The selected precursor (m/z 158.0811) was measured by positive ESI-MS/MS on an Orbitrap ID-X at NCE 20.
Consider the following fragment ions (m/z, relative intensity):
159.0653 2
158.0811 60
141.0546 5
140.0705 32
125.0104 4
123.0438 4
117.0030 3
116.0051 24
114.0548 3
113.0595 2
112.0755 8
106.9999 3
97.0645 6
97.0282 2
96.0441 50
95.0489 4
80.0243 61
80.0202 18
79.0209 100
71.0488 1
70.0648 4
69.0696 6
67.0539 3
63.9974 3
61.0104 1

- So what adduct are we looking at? [M+H]+
- Theoretical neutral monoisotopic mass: 157.0739
- What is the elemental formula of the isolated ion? C7H12NO3+
- Formula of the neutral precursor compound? C7H11NO3
- Hydrogen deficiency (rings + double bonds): 3
- Please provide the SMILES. O=C(O)CC1CCC(=O)NC1
